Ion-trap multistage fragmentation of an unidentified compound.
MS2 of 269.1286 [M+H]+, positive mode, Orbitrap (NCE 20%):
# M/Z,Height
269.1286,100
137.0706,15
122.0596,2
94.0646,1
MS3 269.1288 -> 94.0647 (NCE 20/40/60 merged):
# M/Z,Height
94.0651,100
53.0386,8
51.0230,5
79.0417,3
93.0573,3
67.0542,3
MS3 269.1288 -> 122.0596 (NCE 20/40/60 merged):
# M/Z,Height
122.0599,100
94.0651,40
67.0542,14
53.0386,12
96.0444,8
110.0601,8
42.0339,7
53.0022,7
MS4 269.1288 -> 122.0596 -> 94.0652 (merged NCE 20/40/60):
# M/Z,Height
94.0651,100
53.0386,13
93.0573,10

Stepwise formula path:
C16H17N2O2+ -(C10H9NO2)-> C6H8N+
C16H17N2O2+ -(C9H9NO)-> C7H8NO+ -(CO)-> C6H8N+
- Which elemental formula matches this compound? C16H16N2O2
- Report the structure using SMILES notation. Cc1ccc(C(=O)NC2c3ccccc3CC2O)cn1
